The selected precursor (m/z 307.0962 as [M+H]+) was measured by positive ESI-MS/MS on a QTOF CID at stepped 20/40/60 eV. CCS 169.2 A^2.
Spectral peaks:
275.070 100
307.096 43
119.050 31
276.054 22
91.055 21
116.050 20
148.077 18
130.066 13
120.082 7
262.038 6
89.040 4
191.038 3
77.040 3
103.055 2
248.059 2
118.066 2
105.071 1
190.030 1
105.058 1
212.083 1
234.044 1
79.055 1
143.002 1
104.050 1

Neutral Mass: 306.0884
Neutral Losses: CH5N (methylamine) to 276.054; CH4O (methanol) to 275.070
Diagnostic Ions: 91.055 = benzyl/tropylium; 77.040 = phenyl
Formula: C14H15ClN4O2
Rdbe: 9
Groups: amide, methoxy, aniline nitrogen, benzene ring, pyrimidine, aryl chloride
Smiles: CNC(=O)c1cccc(CNc2nc(OC)ncc2Cl)c1
